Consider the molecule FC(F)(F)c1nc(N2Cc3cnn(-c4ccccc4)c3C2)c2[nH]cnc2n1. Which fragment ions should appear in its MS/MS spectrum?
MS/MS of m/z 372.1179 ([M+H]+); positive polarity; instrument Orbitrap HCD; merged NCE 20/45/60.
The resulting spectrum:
pk 95.049 7, pk 104.049 2, pk 115.054 17, pk 117.057 4
pk 118.065 8, pk 119.035 6 (C5H3N4+), pk 130.065 7, pk 137.046 3
pk 142.065 14 (C10H8N+), pk 157.076 14 (C10H9N2+), pk 159.092 11 (C10H11N2+), pk 160.076 5
pk 168.069 6, pk 169.076 100 (C11H9N2+), pk 204.050 3 (C6H5F3N5+), pk 372.118 39 (C17H13F3N7+)
